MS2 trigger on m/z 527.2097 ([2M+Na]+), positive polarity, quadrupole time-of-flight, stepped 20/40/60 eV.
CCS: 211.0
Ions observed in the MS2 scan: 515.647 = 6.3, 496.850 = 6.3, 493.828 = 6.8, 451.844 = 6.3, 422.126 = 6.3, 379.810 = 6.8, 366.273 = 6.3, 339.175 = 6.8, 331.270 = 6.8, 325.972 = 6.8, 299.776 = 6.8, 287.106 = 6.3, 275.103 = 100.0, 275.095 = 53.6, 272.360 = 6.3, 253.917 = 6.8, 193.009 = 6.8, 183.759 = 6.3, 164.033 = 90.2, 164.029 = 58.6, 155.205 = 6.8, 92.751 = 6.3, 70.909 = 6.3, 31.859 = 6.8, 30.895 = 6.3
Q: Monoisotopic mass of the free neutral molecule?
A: 252.1110
Q: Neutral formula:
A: C12H16N2O4
Q: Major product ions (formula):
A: 164.033 C8H6NO3+
Q: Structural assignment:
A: Cc1cc(CC(=O)N2CCCCC2C(=O)O)no1
